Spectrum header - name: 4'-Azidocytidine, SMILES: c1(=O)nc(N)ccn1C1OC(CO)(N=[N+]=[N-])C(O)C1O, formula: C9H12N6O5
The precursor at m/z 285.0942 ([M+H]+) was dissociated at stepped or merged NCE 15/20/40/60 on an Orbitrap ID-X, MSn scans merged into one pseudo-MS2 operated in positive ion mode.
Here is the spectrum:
peakList = {40.0182: 6.2, 42.0339: 6.1, 52.0182: 12.5, 67.0290: 8.5, 68.0131: 6.9, 69.0447: 11.0, 94.0400: 6.0, 95.0239: 38.8, 112.0505: 100.0}
